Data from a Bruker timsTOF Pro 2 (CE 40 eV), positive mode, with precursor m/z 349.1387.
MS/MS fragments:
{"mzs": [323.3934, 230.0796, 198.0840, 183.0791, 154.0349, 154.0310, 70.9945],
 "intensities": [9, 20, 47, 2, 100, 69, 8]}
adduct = [M+H]+
precursor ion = C18H22FN2O2S+
formula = C18H21FN2O2S
groups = amide, benzene ring, thiophene, aryl fluoride
smiles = CCN(C(=O)CN(C)C(=O)c1cccs1)C(C)c1ccc(F)cc1
